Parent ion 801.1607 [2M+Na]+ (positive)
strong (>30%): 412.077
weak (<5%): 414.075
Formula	C18H19N3O3S2
Instrument	Bruker timsTOF Pro 2
Collision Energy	20 eV
Ccs	287.7
